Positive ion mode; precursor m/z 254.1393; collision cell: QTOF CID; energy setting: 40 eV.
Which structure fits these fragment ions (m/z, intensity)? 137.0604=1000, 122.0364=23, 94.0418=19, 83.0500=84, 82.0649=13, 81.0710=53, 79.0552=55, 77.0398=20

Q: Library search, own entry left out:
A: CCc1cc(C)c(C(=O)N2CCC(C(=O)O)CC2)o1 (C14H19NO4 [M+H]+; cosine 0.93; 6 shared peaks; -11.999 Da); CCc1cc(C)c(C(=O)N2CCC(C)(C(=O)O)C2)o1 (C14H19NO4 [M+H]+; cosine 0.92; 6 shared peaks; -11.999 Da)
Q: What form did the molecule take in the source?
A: [M+H]+
Q: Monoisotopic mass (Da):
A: 253.1314
Q: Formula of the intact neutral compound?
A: C13H19NO4
Q: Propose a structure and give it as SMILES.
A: C(=O)(NCC1(O)CCOC1)c1cc(C)c(CC)o1
